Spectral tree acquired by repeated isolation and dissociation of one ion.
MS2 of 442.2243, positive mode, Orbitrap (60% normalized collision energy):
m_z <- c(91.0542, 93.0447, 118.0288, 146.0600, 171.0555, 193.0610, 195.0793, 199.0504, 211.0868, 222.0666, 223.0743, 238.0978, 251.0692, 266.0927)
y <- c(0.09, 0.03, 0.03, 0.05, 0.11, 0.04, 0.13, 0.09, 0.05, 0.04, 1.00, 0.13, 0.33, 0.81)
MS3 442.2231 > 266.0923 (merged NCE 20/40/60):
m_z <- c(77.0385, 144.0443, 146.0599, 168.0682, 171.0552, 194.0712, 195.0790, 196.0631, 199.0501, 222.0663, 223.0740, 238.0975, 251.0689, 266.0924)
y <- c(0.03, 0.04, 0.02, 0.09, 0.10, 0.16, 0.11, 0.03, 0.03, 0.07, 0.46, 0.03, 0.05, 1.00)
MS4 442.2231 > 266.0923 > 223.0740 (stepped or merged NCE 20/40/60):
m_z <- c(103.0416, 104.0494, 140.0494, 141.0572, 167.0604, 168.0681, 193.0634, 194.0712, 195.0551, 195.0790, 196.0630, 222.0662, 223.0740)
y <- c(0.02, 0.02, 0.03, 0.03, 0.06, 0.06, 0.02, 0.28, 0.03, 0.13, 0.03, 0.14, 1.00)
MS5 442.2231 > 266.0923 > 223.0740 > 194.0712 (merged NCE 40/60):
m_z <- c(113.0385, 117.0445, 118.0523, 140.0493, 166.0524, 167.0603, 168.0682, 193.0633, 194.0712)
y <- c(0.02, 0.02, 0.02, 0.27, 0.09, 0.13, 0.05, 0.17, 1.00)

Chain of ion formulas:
C26H28N5O2+ -(C11H16N2)-> C15H12N3O2+ -(C2H3O)-> C13H9N3O+ -(CHO)-> C12H8N3+
- By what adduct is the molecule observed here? [M+H]+
- Formula: C26H27N5O2
- SMILES: COc1ccc(-n2ncc(C(=O)N3CCN(Cc4ccccc4)CC3)c2-n2cccc2)cc1
